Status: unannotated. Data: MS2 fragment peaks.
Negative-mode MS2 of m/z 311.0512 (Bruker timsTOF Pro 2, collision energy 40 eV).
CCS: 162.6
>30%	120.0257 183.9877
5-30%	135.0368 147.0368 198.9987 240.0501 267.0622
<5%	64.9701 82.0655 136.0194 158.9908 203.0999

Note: [M-H]- assumed; M = 311.0512 + 1.0073 = 312.0585 Da.
Taking C13H13FN2O4S from the 75 candidates at 10 ppm (+1.5 ppm error, RDBE 8).
Taking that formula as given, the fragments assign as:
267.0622 C12H12FN2O2S-, loss of carbon dioxide (CO2)
240.0501 C11H11FNO2S-, loss of C2HNO2
198.9987 C7H4FN2O2S-, loss of C6H8O2
183.9877 C7H3FNO2S-, loss of C6H9NO2
120.0257 C7H3FN-, loss of C6H9NO4S
Note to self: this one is CC1(C(=O)O)CCN(S(=O)(=O)c2ccc(F)cc2C#N)C1, C13H13FN2O4S.
FYI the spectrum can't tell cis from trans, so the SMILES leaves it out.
